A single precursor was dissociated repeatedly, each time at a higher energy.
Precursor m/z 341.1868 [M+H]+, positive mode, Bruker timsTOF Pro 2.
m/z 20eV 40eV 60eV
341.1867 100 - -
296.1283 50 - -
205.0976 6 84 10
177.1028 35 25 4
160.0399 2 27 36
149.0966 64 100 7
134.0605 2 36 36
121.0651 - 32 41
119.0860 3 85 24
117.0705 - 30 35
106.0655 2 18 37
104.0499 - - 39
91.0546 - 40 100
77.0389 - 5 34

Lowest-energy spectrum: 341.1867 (C20H25N2O3+) on top. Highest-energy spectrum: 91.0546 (C7H7+) on top.
Q: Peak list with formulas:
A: 296.1283 C18H18NO3+, 205.0976 C11H13N2O2+, 177.1028 C10H13N2O+, 160.0399 C9H6NO2+, 149.0966 C10H13O+, 134.0605 C8H8NO+, 121.0651 C8H9O+, 119.0860 C9H11+
Q: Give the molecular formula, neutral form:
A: C20H24N2O3
Q: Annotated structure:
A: CCNC(=O)c1cccc(NC(=O)COc2cc(C)ccc2CC)c1
